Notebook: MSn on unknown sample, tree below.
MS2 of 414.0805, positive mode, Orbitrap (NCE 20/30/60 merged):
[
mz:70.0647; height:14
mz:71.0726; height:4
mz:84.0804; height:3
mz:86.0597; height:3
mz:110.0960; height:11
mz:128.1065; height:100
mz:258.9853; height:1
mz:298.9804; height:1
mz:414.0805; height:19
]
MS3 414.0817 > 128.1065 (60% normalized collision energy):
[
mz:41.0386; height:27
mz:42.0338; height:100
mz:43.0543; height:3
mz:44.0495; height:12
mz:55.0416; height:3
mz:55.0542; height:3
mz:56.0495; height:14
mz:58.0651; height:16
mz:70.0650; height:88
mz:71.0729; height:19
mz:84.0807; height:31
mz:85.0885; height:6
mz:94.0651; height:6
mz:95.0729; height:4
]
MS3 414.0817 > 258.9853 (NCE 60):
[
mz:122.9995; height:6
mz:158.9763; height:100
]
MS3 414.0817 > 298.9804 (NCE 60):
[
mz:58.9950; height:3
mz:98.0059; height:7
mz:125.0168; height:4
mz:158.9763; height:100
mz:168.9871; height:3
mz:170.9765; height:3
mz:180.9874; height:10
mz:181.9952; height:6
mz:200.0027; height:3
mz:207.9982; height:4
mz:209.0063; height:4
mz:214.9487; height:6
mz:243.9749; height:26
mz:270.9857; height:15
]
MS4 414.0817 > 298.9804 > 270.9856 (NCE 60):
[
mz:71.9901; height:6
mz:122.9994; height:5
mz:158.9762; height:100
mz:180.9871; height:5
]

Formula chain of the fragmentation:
C18H22Cl2N3O2S+ -(C11H8Cl2N2OS)-> C7H14NO+
C18H22Cl2N3O2S+ -(C8H13NO2)-> C10H9Cl2N2S+
C18H22Cl2N3O2S+ -(C6H13NO)-> C12H9Cl2N2OS+ -(CO)-> C11H9Cl2N2S+
Adduct: [M+H]+
Formula: C18H21Cl2N3O2S
Smiles: CC1CN(CC(=O)Nc2ncc(Cc3ccc(Cl)cc3Cl)s2)CC(C)O1
